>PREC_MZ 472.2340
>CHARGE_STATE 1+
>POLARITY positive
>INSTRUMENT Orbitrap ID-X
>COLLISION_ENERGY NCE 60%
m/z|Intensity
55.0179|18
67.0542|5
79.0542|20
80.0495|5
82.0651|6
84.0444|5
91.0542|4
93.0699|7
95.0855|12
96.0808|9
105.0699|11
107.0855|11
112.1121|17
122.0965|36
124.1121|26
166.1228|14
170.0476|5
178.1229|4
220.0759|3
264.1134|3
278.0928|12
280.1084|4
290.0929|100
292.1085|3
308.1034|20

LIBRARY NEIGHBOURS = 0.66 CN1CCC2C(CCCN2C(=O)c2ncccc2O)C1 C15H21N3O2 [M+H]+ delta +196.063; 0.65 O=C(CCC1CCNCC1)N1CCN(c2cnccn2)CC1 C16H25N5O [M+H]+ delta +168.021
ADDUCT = [M+H]+
FORMULA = C27H29N5O3
RDBE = 16
GROUPS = amide, benzene ring, piperidine, pyrazole
SMILES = C=CC(=O)N1CCC(C2CCNc3c(C(N)=O)c(-c4ccc(Oc5ccccc5)cc4)nn32)CC1
NAME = Zanubrutinib
